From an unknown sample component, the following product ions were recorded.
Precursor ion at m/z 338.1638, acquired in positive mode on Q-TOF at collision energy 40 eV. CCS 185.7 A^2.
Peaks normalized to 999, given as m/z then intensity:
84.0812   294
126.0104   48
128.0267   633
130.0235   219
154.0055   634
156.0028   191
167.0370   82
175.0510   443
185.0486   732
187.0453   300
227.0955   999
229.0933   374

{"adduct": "[M+H]+", "formula": "C17H24ClN3O2", "smiles": "CC(C)N(C)C(=O)c1ccc(Cl)c(NC(=O)CNCC2CC2)c1"}
